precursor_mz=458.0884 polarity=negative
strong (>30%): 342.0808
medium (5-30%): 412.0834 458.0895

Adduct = [M+HCOO]-
Formula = C19H18F3NO4S
Fragments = 412.0834 C19H17F3NO4S-, 342.0808 C18H16NO4S-
Neutral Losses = CH2O2 (formic acid from the adduct) to 412.0834
Groups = amide; sulfone; alcohol; benzene ring; pyrrolidine; trifluoromethyl
Smiles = O=C(c1cccc(S(=O)(=O)Cc2ccccc2)c1)N1CCC(O)(C(F)(F)F)C1
Name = 1-(3-phenylmethanesulfonylbenzoyl)-3-(trifluoromethyl)pyrrolidin-3-ol
Instrument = Bruker timsTOF Pro 2
Collision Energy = 20 eV
Ccs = 190.9
